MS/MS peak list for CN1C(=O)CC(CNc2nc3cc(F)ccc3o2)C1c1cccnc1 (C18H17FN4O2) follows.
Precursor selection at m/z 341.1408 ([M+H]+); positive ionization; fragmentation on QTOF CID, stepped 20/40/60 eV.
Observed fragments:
Big peaks (above 30% of base peak): 165.0464,341.1418
Mid-size peaks (5-30%): 95.0300,111.0246,117.0576,118.0658,130.0655,132.0814,138.0358,146.0606,177.1029
Small peaks (below 5%): 189.1031
CCS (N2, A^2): 180.7
